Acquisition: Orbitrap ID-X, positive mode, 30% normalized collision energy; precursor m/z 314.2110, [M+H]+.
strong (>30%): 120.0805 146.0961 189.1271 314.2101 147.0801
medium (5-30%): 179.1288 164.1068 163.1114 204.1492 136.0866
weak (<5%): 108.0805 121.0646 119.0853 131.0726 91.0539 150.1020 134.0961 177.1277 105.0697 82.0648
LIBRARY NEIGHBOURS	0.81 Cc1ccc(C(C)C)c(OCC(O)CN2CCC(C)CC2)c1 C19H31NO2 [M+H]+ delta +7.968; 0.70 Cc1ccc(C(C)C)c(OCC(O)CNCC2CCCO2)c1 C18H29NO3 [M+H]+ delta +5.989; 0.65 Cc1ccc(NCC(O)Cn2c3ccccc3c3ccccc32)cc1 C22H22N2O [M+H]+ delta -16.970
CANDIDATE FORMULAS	C20H27NO2 (-1.5 ppm), C11H29FN5O2P (-1.8 ppm), C13H24FN7O (+3.5 ppm), C13H27N7S (-3.6 ppm); 9 CHNOPSFCl formulas within 5 ppm
FORMULA	C20H27NO2
PRECURSOR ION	C20H28NO2+
SMILES	Cc1ccc(NCC(O)COc2cc(C)ccc2C(C)C)cc1
